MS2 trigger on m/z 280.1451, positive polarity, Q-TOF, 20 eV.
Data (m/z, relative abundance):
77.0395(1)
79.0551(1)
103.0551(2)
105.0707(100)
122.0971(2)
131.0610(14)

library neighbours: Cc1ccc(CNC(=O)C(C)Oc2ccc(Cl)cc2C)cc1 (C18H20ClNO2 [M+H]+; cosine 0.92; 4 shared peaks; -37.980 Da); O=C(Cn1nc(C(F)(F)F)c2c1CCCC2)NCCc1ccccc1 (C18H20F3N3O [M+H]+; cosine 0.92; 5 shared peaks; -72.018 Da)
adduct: [M+H]+
formula: C17H17N3O
fragments: 131.0610 C8H7N2+; 105.0707 C8H9+
smiles: Cc1cccc(CNC(=O)CNc2ccc(C#N)cc2)c1
name: 2-[(4-cyanophenyl)amino]-N-[(3-methylphenyl)methyl]acetamide
